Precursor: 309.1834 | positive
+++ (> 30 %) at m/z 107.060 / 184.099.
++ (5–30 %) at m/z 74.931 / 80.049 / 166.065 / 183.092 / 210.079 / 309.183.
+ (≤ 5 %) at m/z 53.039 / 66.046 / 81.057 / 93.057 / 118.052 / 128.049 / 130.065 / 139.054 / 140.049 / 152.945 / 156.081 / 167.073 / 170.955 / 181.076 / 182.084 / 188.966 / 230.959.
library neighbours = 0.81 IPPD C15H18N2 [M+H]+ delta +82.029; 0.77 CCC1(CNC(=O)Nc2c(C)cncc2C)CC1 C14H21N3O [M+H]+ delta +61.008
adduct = [M]+
neutral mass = 309.1841
formula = C19H23N3O
rdbe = 10
smiles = O=C(Nc1ccc(Nc2ccccc2)cc1)NC1CCCCC1
instrument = Orbitrap ID-X, MSn scans merged into one pseudo-MS2
collision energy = stepped or merged NCE 20/30/40/60
